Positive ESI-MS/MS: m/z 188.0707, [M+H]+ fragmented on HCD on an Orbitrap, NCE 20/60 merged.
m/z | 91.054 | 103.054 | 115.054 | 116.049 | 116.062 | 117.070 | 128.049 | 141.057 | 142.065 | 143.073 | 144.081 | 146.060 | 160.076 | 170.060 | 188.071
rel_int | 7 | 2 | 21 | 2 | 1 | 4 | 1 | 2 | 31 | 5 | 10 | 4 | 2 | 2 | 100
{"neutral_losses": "CO2 (carbon dioxide) to 144.081, CH2O2 (formic acid (or H2O + CO)) to 142.065", "formula": "C11H9NO2", "smiles": "Cc1cc2cccc(C(=O)O)c2cn1", "name": "3-Methylisoquinoline-8-carboxylic acid"}
